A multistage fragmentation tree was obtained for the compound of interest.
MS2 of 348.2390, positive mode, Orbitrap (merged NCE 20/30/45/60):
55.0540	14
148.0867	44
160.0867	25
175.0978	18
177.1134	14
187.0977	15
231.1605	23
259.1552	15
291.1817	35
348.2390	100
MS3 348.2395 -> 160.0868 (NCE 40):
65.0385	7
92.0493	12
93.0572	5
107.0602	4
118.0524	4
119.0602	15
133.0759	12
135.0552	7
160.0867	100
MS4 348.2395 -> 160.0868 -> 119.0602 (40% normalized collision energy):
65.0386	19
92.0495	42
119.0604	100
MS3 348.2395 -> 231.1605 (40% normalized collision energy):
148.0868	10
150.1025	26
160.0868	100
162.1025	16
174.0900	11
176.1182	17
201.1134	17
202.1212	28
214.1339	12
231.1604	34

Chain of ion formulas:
C18H30N5O2+ -(C9H20N2O2)-> C9H10N3+ -(C2H3N)-> C7H7N2+
C18H30N5O2+ -(C5H11NO2)-> C13H19N4+
How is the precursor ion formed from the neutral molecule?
[M+H]+
From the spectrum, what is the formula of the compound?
C18H29N5O2
Structure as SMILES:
CCC(C)(OC)C(=O)N1CCc2nc(N3CCN(C)CC3)ncc2C1
